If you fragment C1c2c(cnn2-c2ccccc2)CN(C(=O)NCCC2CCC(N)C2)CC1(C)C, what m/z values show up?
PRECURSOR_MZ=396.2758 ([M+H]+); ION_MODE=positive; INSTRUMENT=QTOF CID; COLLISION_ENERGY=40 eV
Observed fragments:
strong (>30%): 155.118 [C8H15N2O+] 171.093 [C11H11N2+] 242.166 [C15H20N3+]
medium (5-30%): 95.086 [C7H11+] 138.092 [C8H12NO+]
weak (<5%): 199.124 [C13H15N2+] 225.140 [C15H17N2+] 268.145 [C16H18N3O+]
Collision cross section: 194.9
